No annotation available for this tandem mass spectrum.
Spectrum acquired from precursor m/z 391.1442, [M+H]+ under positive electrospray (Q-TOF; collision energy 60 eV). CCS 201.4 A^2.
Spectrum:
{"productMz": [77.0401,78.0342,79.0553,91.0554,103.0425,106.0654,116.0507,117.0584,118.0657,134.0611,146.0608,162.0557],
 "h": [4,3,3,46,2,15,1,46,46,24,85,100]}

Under [M+H]+, neutral M equals 391.1442 - 1.0073 = 390.1369 Da.
139 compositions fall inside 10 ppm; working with C18H22N4O4S (+1.9 ppm; RDBE 10).
Which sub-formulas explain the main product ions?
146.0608 C9H8NO+, loss of C9H15N3O3S
134.0611 C8H8NO+, loss of C10H15N3O3S
118.0657 C8H8N+, loss of C10H15N3O4S
117.0584 C8H7N+, loss of C10H16N3O4S
91.0554 C7H7+, loss of C11H16N4O4S; benzyl/tropylium
Parts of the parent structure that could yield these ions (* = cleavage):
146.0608 *c1ccc2c(c1)CC(=O)N2C
134.0611 *c1ccc2c(c1)CC(=O)N2*
The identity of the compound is CN1C(=O)Cc2cc(S(=O)(=O)Nc3nnc(CC4CCCCC4)o3)ccc21, formula C18H22N4O4S.
